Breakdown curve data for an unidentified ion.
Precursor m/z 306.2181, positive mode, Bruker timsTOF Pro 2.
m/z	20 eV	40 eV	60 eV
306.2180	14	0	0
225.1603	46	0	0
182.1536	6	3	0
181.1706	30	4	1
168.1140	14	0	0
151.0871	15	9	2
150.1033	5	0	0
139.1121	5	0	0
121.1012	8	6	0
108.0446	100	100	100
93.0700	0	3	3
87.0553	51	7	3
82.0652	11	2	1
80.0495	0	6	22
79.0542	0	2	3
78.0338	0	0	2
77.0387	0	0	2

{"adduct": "[M+H]+", "fragments": "225.1603 C12H21N2O2+, 181.1706 C11H21N2+, 168.1140 C8H14N3O+, 151.0871 C8H11N2O+, 108.0446 C6H6NO+, 87.0553 C3H7N2O+, 82.0652 C5H8N+, 80.0495 C5H6N+", "formula": "C17H27N3O2", "smiles": "Cn1cccc1C(=O)NCCNC(=O)CCC1CCCCC1"}
